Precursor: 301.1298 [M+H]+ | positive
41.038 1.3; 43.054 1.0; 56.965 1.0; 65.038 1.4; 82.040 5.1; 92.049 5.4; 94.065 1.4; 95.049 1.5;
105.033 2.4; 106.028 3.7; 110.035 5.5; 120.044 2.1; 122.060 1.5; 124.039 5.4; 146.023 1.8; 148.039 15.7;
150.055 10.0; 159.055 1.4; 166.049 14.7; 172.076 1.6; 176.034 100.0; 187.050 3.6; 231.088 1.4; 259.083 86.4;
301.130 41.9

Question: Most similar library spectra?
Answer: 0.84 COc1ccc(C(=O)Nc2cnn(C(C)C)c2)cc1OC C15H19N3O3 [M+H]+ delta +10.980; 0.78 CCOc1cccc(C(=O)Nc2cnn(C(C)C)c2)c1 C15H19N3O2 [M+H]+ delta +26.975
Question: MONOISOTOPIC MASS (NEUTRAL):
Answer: 300.1222
Question: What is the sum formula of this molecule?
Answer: C15H16N4O3
Question: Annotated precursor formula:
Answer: C15H17N4O3+
Question: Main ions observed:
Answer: 259.083 C12H11N4O3+; 176.034 C9H6NO3+; 150.055 C8H8NO2+; 148.039 C8H6NO2+; 110.035 C4H4N3O+; 106.028 C6H4NO+; 92.049 C6H6N+; 82.040 C3H4N3+
Question: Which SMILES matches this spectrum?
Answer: CC(C)n1cc(NC(=O)c2ccc3c(c2)NC(=O)CO3)cn1
Question: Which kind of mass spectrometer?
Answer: Orbitrap ID-X
Question: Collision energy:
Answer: merged NCE 20/30/60
